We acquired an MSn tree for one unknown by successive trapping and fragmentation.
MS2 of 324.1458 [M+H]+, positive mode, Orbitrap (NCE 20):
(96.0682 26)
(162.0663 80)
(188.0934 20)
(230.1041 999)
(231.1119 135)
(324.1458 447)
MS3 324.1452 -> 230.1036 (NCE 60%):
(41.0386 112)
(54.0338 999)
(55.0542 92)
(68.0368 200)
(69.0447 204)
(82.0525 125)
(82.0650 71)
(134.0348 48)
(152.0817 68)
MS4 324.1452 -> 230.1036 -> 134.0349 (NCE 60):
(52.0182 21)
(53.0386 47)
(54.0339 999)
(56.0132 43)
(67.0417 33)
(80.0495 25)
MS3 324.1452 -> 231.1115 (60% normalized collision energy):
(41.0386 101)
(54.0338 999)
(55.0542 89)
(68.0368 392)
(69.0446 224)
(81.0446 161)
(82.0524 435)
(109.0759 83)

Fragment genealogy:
C17H18N5O2+ -(C6H6O)-> C11H12N5O+ -(C5H8N2)-> C6H4N3O+
C17H18N5O2+ -(C6H5O)-> C11H13N5O+
What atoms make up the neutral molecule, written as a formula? C17H17N5O2. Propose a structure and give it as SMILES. N#Cc1nc(COc2ccccc2)oc1NCCCn1ccnc1.
